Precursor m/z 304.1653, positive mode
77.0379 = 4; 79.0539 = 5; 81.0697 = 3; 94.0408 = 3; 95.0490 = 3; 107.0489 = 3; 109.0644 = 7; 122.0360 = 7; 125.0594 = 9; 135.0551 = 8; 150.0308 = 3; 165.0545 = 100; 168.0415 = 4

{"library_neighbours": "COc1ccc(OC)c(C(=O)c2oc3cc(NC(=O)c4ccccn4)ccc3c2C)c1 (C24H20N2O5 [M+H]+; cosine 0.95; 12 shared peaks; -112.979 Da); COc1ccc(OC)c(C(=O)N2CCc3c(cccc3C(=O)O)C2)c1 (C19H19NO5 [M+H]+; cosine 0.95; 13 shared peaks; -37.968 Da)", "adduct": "[M+H]+", "formula": "C16H21N3O3", "diagnostic_ions": "77.0379 = phenyl", "groups": "amide, methoxy, benzene ring, pyrazole", "smiles": "COc1ccc(OC)c(C(=O)Nc2cc(C)nn2C(C)C)c1", "instrument": "Orbitrap ID-X", "collision_energy": "60% (normalized)"}
